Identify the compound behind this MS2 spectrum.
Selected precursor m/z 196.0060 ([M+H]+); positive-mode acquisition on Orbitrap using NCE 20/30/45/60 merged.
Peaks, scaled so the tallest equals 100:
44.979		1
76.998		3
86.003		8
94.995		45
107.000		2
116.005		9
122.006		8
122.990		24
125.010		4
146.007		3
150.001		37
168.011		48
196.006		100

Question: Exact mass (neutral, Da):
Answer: 194.9990
Question: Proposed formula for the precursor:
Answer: C8H6NO3S+
Question: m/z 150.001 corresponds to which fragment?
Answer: C7H4NOS+
Question: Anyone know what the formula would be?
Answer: C8H5NO3S
Question: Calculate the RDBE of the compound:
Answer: 7
Question: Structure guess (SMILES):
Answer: O=C(O)c1cc2ccsc2c(=O)[nH]1
